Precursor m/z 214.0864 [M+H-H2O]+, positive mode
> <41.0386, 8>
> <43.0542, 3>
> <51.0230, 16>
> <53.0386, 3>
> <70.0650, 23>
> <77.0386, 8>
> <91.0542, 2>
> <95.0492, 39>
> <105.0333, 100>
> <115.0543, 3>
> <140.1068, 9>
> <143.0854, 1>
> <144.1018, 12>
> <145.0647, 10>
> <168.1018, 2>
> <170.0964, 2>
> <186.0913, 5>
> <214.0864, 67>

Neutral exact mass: 231.0895
Formula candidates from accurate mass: C13H13NO3 (+0.6 ppm), C10H14FNO4 (-4.3 ppm), C8H14ClN5O (+4.3 ppm); 7 CHNOPSFCl formulas within 5 ppm
MolecularFormula: C13H13NO3
Key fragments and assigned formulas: 145.0647 C10H9O+; 105.0333 C7H5O+; 95.0492 C6H7O+; 70.0650 C4H8N+; 51.0230 C4H3+
Total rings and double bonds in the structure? 8
2D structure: O=C(c1ccccc1)N1CC2CC1(C(=O)O)C2
Instrument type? Orbitrap ID-X, MSn scans merged into one pseudo-MS2
Which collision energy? merged NCE 20/30/40/60
